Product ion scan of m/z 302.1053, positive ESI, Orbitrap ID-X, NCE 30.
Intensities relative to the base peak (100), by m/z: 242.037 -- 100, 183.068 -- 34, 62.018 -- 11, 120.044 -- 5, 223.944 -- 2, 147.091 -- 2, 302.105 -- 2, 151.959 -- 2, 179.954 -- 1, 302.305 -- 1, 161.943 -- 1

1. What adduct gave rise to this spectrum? [M+H]+
2. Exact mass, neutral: 301.0982
3. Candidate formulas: C11H21F2NO2S2 (-0.5 ppm), C16H16ClN3O (-0.6 ppm), C10H17F2NO7 (+2.4 ppm); 15 CHNOPSFCl formulas within 5 ppm
4. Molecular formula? C16H16ClN3O
5. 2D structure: c1ccc(C2Nc3ccccc3C(=O)N(C)N2C)c(Cl)c1
